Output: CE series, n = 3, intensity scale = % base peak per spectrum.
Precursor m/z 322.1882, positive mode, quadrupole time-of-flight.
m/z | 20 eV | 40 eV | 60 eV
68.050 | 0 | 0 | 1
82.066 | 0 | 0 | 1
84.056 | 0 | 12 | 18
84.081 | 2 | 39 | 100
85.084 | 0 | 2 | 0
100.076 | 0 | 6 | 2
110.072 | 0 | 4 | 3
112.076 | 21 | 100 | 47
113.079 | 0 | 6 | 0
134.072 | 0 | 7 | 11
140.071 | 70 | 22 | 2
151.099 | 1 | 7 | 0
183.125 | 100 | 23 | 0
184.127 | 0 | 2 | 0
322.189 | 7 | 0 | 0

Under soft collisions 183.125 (C8H15N4O+) leads; under hard collisions 84.081 (C5H10N+) leads.
Adduct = [M+H]+
Formula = C15H23N5O3
Smiles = COC1CC(c2nc(C)n[nH]2)N(C(=O)CN2CCCCC2=O)C1
